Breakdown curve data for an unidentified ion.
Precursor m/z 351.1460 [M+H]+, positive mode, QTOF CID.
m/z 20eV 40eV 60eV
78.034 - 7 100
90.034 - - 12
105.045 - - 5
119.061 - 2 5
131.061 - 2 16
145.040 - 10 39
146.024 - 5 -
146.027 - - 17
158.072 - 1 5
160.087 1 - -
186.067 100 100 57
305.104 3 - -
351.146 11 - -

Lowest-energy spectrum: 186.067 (C10H8N3O+) on top. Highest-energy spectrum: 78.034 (C5H4N+) on top.
1. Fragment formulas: 186.067 C10H8N3O+; 90.034 C6H4N+; 78.034 C5H4N+
2. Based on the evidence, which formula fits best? C19H18N4O3
3. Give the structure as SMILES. CCOC(=O)c1ccccc1NC(=O)c1cnn(-c2ccccn2)c1C
